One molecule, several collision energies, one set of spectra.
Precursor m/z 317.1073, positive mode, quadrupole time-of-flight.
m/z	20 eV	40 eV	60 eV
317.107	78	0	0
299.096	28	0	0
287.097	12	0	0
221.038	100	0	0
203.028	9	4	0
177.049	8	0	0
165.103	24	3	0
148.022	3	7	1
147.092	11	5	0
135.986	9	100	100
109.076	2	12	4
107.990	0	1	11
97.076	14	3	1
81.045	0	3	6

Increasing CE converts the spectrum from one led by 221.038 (C10H9N2O2S+) to one led by 135.986 (C6H2NOS+).
{"adduct": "[M+H]+", "fragments": "299.096 C15H15N4OS+, 287.097 C14H15N4OS+, 221.038 C10H9N2O2S+, 165.103 C9H13N2O+, 147.092 C9H11N2+, 135.986 C6H2NOS+, 109.076 C6H9N2+, 107.990 C5H2NS+", "formula": "C15H16N4O2S", "smiles": "CCn1cc(C2OCCC2NC(=O)c2sccc2C#N)cn1"}
